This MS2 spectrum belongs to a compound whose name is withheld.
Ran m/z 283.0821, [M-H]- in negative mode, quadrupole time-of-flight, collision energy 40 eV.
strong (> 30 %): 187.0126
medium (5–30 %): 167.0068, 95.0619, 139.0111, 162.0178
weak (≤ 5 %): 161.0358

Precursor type [M-H]-; M(neutral) = 283.0821 + 1.0073 = 284.0894 Da.
Against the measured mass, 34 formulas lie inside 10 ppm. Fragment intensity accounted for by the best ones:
C14H15ClF2N2 +0.7 ppm, 98%
C7H17FN6OS2 +1.6 ppm, 98%
C12H11F3N4O +3.1 ppm, 98%
C9H12N6O5 +8.7 ppm, 100%
Coverage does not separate C12H11F3N4O from C9H12N6O5; the formula is C12H11F3N4O (+3.1 ppm, RDBE 8).
Can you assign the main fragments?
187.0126 C7H2F3N2O-, loss of C5H8N2
167.0068 C7HF2N2O-, loss of C5H9FN2
139.0111 C6HF2N2-, loss of C6H9FN2O
95.0619 C5H7N2-, loss of C7H3F3N2O
Structural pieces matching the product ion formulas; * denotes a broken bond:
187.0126 *C(=O)Nc1cc(C(F)(F)F)ccn1
95.0619 *c1cc(C)nn1C
Structure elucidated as Cc1cc(C(=O)Nc2cc(C(F)(F)F)ccn2)n(C)n1; its formula is C12H11F3N4O.
